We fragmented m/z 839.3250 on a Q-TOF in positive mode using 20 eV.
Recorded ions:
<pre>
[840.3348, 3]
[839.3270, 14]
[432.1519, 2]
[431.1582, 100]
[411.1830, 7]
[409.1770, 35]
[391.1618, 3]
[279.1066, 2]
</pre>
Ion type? [2M+Na]+. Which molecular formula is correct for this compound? C23H24N2O5.
